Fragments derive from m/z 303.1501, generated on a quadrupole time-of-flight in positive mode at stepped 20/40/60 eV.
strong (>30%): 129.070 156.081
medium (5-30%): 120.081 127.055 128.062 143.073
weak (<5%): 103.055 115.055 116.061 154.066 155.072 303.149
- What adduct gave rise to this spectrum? [M+H]+
- So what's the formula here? C20H18N2O
- Can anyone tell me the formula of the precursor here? C20H19N2O+
- Interpreted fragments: 156.081 C11H10N+; 143.073 C10H9N+; 129.070 C10H9+; 128.062 C10H8+; 120.081 C8H10N+
- Detected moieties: amide; aniline nitrogen; benzene ring
- Canonical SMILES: O=C(CNc1cccc2ccccc12)N1CCc2ccccc21
